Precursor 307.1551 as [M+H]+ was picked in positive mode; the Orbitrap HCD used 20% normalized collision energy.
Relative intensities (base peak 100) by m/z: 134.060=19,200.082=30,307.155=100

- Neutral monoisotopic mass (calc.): 306.1481
- Write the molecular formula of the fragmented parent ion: C18H19N4O+
- Identify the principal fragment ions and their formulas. 200.082 C11H10N3O+, 134.060 C8H8NO+
- Interpret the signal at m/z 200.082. C11H10N3O+
- Which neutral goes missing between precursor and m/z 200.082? C7H9N
- Neutral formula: C18H18N4O
- IHD? 12
- Groups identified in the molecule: amide, benzene ring, pyridine, pyrazole
- Resolved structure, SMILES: CCc1c(C(=O)N(C)c2ccccc2)cnn1-c1ccccn1
